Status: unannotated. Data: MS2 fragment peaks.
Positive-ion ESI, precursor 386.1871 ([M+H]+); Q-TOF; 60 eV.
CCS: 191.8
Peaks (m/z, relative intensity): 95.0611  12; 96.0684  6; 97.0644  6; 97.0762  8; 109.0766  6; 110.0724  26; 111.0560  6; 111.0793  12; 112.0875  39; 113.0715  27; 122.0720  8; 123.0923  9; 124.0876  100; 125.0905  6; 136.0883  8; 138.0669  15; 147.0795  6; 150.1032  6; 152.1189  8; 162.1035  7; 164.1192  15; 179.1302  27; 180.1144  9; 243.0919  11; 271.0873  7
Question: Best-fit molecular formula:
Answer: C16H27N5O4S
Question: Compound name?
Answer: N-[1-(1,3-dimethyl-1H-pyrazol-5-yl)-2-oxopiperidin-3-yl]-2,6-dimethylmorpholine-4-sulfonamide
Question: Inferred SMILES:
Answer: CC1CN(S(=O)(=O)NC2CCCN(c3cc(C)nn3C)C2=O)CC(C)O1
